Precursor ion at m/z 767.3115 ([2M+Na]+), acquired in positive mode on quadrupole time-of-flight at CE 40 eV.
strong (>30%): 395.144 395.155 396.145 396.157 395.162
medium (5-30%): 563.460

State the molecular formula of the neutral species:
C19H24N4O2S
DBE:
10
